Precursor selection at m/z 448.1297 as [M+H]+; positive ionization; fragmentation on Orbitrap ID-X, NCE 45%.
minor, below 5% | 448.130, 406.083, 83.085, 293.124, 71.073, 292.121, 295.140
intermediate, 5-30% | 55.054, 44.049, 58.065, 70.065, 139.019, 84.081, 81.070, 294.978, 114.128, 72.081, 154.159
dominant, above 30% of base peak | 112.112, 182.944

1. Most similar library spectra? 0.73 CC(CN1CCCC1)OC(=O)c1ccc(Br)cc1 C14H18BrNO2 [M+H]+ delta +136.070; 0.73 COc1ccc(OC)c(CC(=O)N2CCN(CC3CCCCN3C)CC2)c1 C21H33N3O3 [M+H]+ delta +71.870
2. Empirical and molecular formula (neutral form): C23H27BrFNO2
3. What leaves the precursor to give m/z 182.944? C16H24FNO
4. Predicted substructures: ketone, tertiary amine, benzene ring, aryl fluoride, aryl bromide
5. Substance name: Ro 48-8071
6. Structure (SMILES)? C=CCN(C)CCCCCCOc1ccc(C(=O)c2ccc(Br)cc2)c(F)c1
